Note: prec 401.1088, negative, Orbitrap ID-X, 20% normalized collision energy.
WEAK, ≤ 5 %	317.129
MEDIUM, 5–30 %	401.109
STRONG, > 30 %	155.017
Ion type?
[M-H]-
Proposed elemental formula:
C19H19FN4O3S
What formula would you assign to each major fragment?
155.017 C7H7O2S-
Which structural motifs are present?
amide, sulfone, benzene ring, aryl fluoride
Molecular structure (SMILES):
Cc1ccc(S(=O)(=O)CCC(=O)Nc2ncn(Cc3cccc(F)c3)n2)cc1
